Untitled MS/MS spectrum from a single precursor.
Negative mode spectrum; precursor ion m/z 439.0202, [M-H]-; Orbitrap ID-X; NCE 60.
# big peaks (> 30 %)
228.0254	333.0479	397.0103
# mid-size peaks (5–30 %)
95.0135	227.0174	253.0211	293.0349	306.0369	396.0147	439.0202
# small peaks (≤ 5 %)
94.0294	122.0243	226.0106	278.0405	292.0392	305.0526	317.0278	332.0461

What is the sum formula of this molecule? C16H10F6N2O4S
Deduced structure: O=S(=O)(Nc1cc(C(F)(F)F)cc(C(F)(F)F)c1)c1ccc2c(c1)NC(=O)CO2
Name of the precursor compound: N-[3,5-bis(trifluoromethyl)phenyl]-3-oxo-3,4-dihydro-2H-1,4-benzoxazine-6-sulfonamide
